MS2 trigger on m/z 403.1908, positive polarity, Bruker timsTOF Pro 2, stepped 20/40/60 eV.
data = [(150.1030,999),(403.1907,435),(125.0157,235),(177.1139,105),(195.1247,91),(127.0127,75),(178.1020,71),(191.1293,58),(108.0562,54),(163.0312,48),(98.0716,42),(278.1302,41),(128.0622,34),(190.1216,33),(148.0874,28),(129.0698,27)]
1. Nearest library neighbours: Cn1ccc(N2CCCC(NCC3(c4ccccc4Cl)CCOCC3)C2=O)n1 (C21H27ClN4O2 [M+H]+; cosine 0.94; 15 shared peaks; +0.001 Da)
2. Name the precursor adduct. [M+H]+
3. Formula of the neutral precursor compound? C21H27ClN4O2
4. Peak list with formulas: 177.1139 C9H13N4+; 150.1030 C8H12N3+; 125.0157 C7H6Cl+
5. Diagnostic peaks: 125.0157 = chlorobenzyl
6. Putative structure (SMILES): Cn1ccc(N2CCCC(NCC3(c4ccc(Cl)cc4)CCOCC3)C2=O)n1
